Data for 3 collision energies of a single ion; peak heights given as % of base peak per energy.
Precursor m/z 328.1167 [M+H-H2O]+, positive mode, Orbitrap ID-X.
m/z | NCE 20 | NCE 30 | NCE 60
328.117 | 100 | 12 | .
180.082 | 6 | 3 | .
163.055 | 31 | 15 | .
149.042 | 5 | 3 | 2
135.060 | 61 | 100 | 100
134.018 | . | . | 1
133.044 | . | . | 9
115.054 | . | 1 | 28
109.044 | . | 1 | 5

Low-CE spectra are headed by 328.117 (C19H19FNOS+); high-CE spectra are headed by 135.060 (C9H8F+).
Fragments	163.055 C10H8FO+, 135.060 C9H8F+, 115.054 C9H7+
Formula	C19H20FNO2S
Smiles	O=C(NCC1(O)CCCc2sccc21)C1(c2ccc(F)cc2)CC1
